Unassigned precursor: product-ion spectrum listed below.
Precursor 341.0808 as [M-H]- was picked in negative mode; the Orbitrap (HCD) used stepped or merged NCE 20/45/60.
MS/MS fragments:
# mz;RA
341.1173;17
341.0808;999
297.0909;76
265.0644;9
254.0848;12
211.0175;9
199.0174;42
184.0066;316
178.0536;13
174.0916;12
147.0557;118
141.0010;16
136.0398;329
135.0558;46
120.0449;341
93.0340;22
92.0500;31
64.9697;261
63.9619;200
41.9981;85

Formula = C14H18N2O6S
Smiles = COC1(C(=O)O)CCN(S(=O)(=O)c2ccc(C(N)=O)cc2)CC1
